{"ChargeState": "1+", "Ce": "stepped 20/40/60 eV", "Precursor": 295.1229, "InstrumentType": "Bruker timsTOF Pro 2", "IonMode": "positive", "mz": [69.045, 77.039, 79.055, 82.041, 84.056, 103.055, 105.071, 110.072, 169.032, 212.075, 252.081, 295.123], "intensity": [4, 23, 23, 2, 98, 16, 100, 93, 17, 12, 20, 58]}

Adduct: [M+H]+
Neutral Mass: 294.1150
Formula: C13H18N4O2S
Diagnostic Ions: 77.039 = phenyl
Smiles: O=S(=O)(NC(C)c1nncn1C)c1cc(C)ccc1C
